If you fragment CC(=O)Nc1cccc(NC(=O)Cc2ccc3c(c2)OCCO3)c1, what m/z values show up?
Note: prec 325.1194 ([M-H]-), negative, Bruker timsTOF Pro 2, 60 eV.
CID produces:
'121.030': 1.00 | '93.034': 0.59 | '133.040': 0.29 | '107.061': 0.13 | '119.016': 0.02
CCS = 187.1
